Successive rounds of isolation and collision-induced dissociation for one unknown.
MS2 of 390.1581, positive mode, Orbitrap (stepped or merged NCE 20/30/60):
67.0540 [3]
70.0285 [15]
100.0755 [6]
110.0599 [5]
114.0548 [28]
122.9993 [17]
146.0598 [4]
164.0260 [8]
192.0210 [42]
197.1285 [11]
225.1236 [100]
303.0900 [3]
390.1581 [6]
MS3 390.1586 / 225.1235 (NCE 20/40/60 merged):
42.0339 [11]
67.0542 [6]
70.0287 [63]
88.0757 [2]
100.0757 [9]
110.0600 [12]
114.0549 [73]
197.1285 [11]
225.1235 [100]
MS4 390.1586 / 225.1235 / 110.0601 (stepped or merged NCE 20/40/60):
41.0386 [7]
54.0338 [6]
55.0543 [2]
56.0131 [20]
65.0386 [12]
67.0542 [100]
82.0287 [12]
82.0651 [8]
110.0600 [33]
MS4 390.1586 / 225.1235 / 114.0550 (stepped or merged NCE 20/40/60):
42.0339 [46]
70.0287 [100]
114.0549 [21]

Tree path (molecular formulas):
C20H25ClN3O3+, minus C9H8ClN gives C11H17N2O3+, minus C5H9NO2 gives C6H8NO+
C20H25ClN3O3+, minus C9H8ClN gives C11H17N2O3+, minus C6H9NO gives C5H8NO2+
Q: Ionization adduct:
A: [M+H]+
Q: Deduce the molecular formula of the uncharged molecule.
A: C20H24ClN3O3
Q: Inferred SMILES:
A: Cn1c(C(=O)N2CCCC(C(=O)N3CCOCC3)C2)c(Cl)c2ccccc21
